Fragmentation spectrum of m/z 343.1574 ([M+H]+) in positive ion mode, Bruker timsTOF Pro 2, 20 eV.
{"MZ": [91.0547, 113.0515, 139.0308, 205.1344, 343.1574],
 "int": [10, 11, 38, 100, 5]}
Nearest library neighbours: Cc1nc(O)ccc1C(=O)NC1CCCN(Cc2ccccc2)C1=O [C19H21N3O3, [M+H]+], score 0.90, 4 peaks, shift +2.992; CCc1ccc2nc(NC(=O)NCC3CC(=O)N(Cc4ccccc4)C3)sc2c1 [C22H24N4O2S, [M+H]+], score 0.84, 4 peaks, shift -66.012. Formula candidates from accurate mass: C19H23N2O2P (+1.2 ppm), C18H19FN4O2 (+2.7 ppm), C10H18N10O4 (-3.3 ppm), C15H25F3O3S (+7.2 ppm); 56 CHNOPSFCl formulas within 10 ppm. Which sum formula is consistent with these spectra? C18H19FN4O2. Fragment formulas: 139.0308 C6H4FN2O+; 113.0515 C5H6FN2+; 91.0547 C7H7+. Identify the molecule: 3-[(1-benzyl-5-oxopyrrolidin-3-yl)methyl]-1-(3-fluoropyridin-4-yl)urea. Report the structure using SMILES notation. O=C(NCC1CC(=O)N(Cc2ccccc2)C1)Nc1ccncc1F.
